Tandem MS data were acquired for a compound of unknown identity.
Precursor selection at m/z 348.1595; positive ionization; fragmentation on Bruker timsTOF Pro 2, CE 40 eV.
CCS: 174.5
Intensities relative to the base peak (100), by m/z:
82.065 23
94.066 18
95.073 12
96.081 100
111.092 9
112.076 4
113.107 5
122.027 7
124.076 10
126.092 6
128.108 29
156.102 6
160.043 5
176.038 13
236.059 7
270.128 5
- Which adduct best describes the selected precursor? [M+H]+
- Composition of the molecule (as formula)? C14H25N3O5S
- Functional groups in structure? carboxylic acid, methoxy, nitrile, sulfonamide, piperidine
- Structure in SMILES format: CCN(CC(C)C#N)S(=O)(=O)N1CCC(COC)(C(=O)O)CC1
